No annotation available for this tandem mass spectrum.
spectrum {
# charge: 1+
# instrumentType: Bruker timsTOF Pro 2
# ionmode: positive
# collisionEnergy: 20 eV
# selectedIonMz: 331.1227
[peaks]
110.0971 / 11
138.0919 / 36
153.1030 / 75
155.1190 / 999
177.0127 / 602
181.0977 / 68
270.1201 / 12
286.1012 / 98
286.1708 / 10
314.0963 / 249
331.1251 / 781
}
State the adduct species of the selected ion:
[M+H]+
Uncharged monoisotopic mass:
330.1150
Can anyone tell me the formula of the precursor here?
C16H19N4O2S+
For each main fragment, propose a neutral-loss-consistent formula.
314.0963 C16H16N3O2S+; 177.0127 C8H5N2OS+; 155.1190 C8H15N2O+
Q: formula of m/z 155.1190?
C8H15N2O+
Loss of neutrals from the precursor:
H3N (ammonia) to 314.0963
Best-fit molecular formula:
C16H18N4O2S
What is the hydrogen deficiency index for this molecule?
10
Which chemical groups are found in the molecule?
amide, pyrrolidine, thiophene, pyrazole
Tentative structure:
NC(=O)C12CCCC1CN(C(=O)c1c[nH]nc1-c1ccsc1)C2
